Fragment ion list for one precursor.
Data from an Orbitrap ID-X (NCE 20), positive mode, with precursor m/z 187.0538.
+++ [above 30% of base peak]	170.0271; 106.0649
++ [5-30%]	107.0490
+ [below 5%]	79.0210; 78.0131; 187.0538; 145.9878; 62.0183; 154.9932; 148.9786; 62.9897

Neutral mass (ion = [M+H]+): 187.0538 - 1.0073 = 186.0465 Da.
Mass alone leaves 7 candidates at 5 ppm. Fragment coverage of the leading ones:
C5H4F2N6 -0.1 ppm, 44%
C7H10N2O2S +1.2 ppm, 98%
C15H6 -2.3 ppm, 0%
C4H11FN2O3S -4.9 ppm, 5%
The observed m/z 106.0649 matches C7H8N+, which is contained in C7H10N2O2S and absent from C5H4F2N6.
Assigned: C7H10N2O2S; ppm error +1.2; rings + double bonds 4.
Product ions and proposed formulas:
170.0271 C7H8NO2S+, loss of ammonia (H3N)
106.0649 C7H8N+, loss of H3NO2S
Assigned: mafenide / C7H10N2O2S / NCc1ccc(S(N)(=O)=O)cc1
What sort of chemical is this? Benzene and substituted derivatives / Benzenesulfonamides
